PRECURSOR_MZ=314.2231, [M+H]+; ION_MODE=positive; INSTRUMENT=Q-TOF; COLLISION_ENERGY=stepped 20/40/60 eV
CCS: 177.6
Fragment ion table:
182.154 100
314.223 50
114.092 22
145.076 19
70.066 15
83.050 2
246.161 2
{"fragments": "182.154 C11H20NO+, 145.076 C9H9N2+, 114.092 C6H12NO+", "formula": "C19H27N3O", "smiles": "C(c1nc2ccccc2n1C)N(CC1CCCO1)C1CCCC1", "name": "N-[(1-methyl-1H-1,3-benzodiazol-2-yl)methyl]-N-[(oxolan-2-yl)methyl]cyclopentanamine"}
